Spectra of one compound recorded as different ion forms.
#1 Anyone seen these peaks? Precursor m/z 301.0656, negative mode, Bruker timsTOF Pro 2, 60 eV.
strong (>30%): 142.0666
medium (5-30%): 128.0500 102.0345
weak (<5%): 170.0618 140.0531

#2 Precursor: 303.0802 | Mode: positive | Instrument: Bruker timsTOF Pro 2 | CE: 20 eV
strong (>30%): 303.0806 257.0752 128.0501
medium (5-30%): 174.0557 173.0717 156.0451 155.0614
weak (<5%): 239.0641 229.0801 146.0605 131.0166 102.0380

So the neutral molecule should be 302.0729 from 301.0656 as [M-H]-, 302.0729 from 303.0802 as [M+H]+.
- Anyone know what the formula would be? C15H14N2O3S
- MS2 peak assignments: from the [M-H]- precursor, 128.0500 C9H6N-
- Resolved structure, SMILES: c1cnc(C(=O)NC2(C(=O)O)CCSC2)c2ccccc12
